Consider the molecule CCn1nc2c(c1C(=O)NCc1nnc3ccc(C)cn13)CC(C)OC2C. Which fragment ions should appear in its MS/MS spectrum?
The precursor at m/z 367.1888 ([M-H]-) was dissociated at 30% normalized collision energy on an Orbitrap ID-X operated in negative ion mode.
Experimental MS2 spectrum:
```
132.056(56%) = C7H6N3-
135.092(16%) = C8H11N2-
151.087(42%) = C8H11N2O-
179.118(6%) = C10H15N2O-
187.062(100%) = C9H7N4O-
321.146(13%) = C17H17N6O-
339.157(6%) = C17H19N6O2-
367.188(43%) = C19H23N6O2-
```
